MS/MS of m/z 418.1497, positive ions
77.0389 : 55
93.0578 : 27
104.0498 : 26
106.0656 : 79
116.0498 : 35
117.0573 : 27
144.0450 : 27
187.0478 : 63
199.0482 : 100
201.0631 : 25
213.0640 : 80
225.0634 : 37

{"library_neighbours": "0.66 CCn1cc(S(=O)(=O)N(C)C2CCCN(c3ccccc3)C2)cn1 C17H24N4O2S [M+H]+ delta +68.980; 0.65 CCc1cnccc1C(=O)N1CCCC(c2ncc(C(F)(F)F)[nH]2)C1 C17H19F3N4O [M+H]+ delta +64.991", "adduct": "[M+H]+", "formula": "C20H18F3N5O2", "fragments": "225.0634 C11H8F3N2+; 213.0640 C10H8F3N2+; 201.0631 C9H8F3N2+; 199.0482 C9H6F3N2+; 187.0478 C8H6F3N2+; 77.0389 C6H5+", "diagnostic_ions": "77.0389 = phenyl", "groups": "amide; aniline nitrogen; benzene ring; morpholine; trifluoromethyl", "smiles": "O=C(Nc1cc(C(F)(F)F)ccc1N1CCOCC1)c1cn(-c2ccccc2)nn1", "instrument": "Bruker timsTOF Pro 2", "collision_energy": "60 eV", "ccs": "200.4"}
